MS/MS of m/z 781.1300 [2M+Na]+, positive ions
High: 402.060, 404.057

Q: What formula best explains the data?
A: C18H13ClF3N3O
Q: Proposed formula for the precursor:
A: C36H26Cl2F6N6NaO2+
Q: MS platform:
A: Bruker timsTOF Pro 2
Q: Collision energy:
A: stepped 20/40/60 eV
Q: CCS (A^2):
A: 281.4
